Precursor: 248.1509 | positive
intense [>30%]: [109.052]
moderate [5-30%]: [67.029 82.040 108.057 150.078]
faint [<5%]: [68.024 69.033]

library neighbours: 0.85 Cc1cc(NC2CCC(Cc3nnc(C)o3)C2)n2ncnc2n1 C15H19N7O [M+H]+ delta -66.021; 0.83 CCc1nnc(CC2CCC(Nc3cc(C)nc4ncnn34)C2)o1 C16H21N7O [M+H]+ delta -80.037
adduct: [M+H]+
formula: C12H17N5O
smiles: C1CCOC1C(C)Nc1cc(C)nc2ncnn12
instrument: Bruker timsTOF Pro 2
collision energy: 60 eV
ccs: 156.8
